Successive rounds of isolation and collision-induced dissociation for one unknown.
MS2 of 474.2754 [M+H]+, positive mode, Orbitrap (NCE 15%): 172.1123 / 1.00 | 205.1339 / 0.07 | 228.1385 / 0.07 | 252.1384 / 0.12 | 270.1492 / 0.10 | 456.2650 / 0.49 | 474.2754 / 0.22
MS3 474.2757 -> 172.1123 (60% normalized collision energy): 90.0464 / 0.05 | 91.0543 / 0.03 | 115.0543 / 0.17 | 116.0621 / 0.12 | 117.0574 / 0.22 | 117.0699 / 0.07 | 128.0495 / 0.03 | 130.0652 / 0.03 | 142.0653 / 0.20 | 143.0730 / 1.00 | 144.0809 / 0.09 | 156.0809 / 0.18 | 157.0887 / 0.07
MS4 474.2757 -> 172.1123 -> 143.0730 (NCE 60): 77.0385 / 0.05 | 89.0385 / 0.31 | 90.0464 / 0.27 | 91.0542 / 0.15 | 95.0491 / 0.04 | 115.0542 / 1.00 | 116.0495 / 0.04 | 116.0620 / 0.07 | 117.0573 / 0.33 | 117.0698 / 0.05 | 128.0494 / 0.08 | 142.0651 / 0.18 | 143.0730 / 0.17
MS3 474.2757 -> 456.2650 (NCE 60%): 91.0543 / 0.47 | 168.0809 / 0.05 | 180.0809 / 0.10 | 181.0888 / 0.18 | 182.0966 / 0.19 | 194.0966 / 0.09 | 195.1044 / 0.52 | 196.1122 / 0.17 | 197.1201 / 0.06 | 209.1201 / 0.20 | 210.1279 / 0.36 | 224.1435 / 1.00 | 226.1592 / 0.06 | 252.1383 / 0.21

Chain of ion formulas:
C29H36N3O3+ -(C17H22N2O3)-> C12H14N+ -(C2H5)-> C10H9N+
C29H36N3O3+ -(H2O)-> C29H34N3O2+
FORMULA: C29H35N3O3
SMILES: c1ccc(CN2CC(CNC(=O)CC3(CC)OCCc4c3[nH]c3c(CC)cccc43)CC2=O)cc1
